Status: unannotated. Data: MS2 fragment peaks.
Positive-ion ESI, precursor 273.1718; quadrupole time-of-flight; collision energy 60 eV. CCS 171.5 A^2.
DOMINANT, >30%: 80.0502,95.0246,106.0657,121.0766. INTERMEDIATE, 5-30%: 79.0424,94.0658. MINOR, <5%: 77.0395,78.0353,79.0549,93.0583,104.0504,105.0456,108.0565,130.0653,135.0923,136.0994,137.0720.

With [M+H]+ as the ion type, we get M = 273.1718 - 1.0073 = 272.1645.
Mass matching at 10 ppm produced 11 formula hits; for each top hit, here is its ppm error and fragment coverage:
C12H21FN4O2 -1.2 ppm, 98%
C15H20N4O +3.0 ppm, 100%
C8H17FN10 +8.7 ppm, 100%
The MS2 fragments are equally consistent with C15H20N4O and with C8H17FN10; C15H20N4O is the formula (+3.0 ppm, RDBE 8).
Fragment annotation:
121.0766 C7H9N2+, loss of C8H12N2O
106.0657 C7H8N+, loss of C8H13N3O
95.0246 C4H3N2O+, loss of C11H18N2
94.0658 C6H8N+, loss of C9H13N3O
80.0502 C5H6N+, loss of C10H15N3O
The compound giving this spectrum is N-methyl-1-(propan-2-yl)-N-[1-(pyridin-4-yl)ethyl]-1H-pyrazole-3-carboxamide, C15H20N4O, SMILES CC(c1ccncc1)N(C)C(=O)c1ccn(C(C)C)n1.
